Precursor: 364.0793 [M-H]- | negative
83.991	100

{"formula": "C16H19N3O3S2", "fragments": "83.991 C3H2NS-", "groups": "amide, sulfonamide, benzene ring, thiazole", "smiles": "CNC(=O)c1ccc(S(=O)(=O)NC2(c3nccs3)CCCC2)cc1", "instrument": "Bruker timsTOF Pro 2", "collision_energy": "60 eV", "ccs": "186.5"}
